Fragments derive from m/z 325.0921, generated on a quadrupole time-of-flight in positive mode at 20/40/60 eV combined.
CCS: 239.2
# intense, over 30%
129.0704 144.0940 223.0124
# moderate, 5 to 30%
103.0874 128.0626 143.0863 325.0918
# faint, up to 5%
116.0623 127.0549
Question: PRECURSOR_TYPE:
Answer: [M+H]+
Question: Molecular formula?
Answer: C15H21BrN2O
Question: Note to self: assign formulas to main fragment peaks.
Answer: 223.0124 C11H12Br+; 144.0940 C11H12+; 143.0863 C11H11+; 129.0704 C10H9+; 128.0626 C10H8+; 103.0874 C4H11N2O+
Question: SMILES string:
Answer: CN(C)CC(=O)NC1CCCCc2cc(Br)ccc21
